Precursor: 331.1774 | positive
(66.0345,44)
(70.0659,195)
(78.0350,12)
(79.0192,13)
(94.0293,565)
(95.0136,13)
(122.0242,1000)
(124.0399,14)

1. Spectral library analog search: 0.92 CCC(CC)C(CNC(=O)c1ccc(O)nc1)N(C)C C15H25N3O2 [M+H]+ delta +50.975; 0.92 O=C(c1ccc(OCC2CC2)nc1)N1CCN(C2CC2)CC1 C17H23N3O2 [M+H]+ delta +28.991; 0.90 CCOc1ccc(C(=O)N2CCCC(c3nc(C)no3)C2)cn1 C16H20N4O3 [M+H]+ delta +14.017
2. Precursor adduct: [M+H]+
3. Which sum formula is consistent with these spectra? C17H22N4O3
4. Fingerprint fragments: 70.0659 = pyrrolinium (proline/pyrrolidine immonium)
5. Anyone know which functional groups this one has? amide, pyridine, pyrrolidine
6. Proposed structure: CCc1nc(C2CCCN2C(=O)c2ccc(OC(C)C)nc2)no1
7. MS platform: Bruker timsTOF Pro 2
8. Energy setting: 60 eV
9. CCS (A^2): 183.9
